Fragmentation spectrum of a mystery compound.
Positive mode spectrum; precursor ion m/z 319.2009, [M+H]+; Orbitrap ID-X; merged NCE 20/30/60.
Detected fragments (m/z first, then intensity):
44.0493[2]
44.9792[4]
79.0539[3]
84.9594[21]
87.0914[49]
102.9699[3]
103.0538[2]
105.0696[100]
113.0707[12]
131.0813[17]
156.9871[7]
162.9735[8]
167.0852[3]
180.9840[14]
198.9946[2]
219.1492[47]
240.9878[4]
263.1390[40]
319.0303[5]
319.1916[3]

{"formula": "C18H26N2O3", "smiles": "CC(C(=O)N1CCN(C(=O)OC(C)(C)C)CC1)c1ccccc1"}
